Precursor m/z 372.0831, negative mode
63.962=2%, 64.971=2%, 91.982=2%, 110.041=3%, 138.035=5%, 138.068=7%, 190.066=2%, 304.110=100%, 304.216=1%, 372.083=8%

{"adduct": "[M-H]-", "candidate_formulas": "C15H17F2N3O4S (-1.1 ppm), C10H18ClF2N7O2S (+1.2 ppm), C15H23ClF3NS2 (-2.4 ppm); 127 CHNOPSFCl formulas within 10 ppm", "formula": "C15H17F2N3O4S", "fragments": "138.068 C6H8N3O-", "smiles": "n1oc(C2CCC(CNS(=O)(=O)Cc3ccc(F)cc3F)O2)nc1C", "instrument": "Bruker timsTOF Pro 2", "collision_energy": "20/40/60 eV combined", "ccs": "182.7"}
